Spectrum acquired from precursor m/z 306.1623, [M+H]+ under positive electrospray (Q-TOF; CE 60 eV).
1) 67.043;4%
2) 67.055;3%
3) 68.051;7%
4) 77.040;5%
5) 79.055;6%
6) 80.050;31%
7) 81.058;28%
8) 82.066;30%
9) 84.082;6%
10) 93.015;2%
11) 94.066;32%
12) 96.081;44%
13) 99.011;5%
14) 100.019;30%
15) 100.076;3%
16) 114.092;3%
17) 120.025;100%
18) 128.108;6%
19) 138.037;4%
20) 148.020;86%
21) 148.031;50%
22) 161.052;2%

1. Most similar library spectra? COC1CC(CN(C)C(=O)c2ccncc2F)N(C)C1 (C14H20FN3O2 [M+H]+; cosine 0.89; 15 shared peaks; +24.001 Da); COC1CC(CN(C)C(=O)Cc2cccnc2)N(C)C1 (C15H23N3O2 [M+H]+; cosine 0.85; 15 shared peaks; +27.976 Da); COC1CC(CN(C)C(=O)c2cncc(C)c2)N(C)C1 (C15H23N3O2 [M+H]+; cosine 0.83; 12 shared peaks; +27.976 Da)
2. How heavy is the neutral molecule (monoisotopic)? 305.1540
3. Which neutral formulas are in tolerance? C11H23F4N3S (+0.5 ppm), C18H24ClNO (+1.3 ppm), C16H20FN3O2 (+3.5 ppm); 24 CHNOPSFCl formulas within 10 ppm
4. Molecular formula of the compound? C16H20FN3O2
5. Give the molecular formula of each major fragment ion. 148.020 C8H3FNO+; 120.025 C7H3FN+; 100.019 C7H2N+; 96.081 C6H10N+; 94.066 C6H8N+
6. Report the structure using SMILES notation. COC1CC(CN(C)C(=O)c2ccc(F)c(C#N)c2)N(C)C1
